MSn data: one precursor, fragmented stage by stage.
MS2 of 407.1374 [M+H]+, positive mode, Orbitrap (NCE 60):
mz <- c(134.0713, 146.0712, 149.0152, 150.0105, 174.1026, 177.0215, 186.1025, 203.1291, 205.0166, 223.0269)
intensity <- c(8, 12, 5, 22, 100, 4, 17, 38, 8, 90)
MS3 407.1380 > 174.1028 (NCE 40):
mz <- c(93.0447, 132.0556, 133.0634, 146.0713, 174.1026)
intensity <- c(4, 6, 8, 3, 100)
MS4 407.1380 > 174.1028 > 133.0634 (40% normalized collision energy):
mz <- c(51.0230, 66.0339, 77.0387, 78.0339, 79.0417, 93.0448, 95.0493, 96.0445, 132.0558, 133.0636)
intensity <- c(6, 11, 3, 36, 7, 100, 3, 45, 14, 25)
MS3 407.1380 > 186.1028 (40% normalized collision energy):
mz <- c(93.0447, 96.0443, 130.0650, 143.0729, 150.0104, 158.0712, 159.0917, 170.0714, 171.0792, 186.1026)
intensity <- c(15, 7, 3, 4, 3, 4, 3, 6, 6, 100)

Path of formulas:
C21H20ClN6O+ -(C11H8ClN3O)-> C10H12N3+ -(C3H5)-> C7H7N3+
C21H20ClN6O+ -(C10H8ClN3O)-> C11H12N3+
{"formula": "C21H19ClN6O", "smiles": "O=C(c1cc(-c2ccc(Cl)cc2)n[nH]1)N1CCCC(c2nnc3ccccn23)C1"}
